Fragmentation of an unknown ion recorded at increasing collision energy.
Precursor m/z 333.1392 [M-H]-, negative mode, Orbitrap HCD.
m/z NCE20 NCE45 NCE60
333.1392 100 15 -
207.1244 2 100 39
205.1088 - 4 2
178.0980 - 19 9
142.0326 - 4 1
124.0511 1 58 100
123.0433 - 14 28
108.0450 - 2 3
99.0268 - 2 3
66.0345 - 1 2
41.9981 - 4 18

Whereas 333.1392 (C16H21N4O2S-) is the most intense fragment under gentle conditions, 124.0511 (C5H6N3O-) prevails under harsh ones.
1. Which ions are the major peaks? 207.1244 C10H15N4O-, 178.0980 C9H12N3O-, 124.0511 C5H6N3O-, 123.0433 C5H5N3O-, 41.9981 CNO-
2. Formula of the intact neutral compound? C16H22N4O2S
3. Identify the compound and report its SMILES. O=C(N1CCC(n2nc(C3CC3)[nH]c2=O)CC1)C12CSC(C1)C2
